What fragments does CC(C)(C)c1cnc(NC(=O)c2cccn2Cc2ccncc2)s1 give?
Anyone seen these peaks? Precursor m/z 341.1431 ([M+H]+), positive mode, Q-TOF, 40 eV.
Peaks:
msms <- data.frame(Mz = c(92.050, 130.066, 156.069, 157.078, 183.060, 184.064, 185.072),
  i = c(9, 3, 3, 10, 8, 10, 100),
  assignment = c("C6H6N+", NA, "C10H8N2+", "C10H9N2+", "C8H11N2OS+", "C11H8N2O+", "C11H9N2O+"))
